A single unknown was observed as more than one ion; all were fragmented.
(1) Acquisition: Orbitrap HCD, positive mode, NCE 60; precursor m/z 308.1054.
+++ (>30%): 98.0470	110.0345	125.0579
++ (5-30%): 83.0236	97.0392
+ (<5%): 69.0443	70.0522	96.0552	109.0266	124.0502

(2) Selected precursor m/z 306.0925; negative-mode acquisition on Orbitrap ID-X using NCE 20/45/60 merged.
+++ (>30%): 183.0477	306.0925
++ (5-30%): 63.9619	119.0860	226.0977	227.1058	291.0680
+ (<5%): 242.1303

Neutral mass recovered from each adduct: 307.0981 from 308.1054 as [M+H]+, 307.0998 from 306.0925 as [M-H]-.
- What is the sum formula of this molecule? C14H17N3O3S
- What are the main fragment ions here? from the [M+H]+ precursor, 125.0579 C5H7N3O+; 124.0502 C5H6N3O+; 110.0345 C4H4N3O+; 97.0392 C4H5N2O+; 69.0443 C3H5N2+
- What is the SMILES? COc1ncc(NS(=O)(=O)c2c(C)cc(C)cc2C)cn1
